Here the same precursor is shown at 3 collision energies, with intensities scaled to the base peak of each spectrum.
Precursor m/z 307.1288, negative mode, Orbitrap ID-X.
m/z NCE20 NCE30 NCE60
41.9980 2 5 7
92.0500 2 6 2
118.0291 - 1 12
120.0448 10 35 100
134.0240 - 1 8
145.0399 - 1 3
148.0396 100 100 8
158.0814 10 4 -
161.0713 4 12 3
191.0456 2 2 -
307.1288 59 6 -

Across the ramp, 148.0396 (C8H6NO2-) is the base peak at the low end and 120.0448 (C7H6NO-) at the high end.
Question: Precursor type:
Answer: [M-H]-
Question: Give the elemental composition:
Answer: C15H20N2O5
Question: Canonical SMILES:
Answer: COCCC(C)(O)CNC(=O)Cn1c(=O)oc2ccccc21
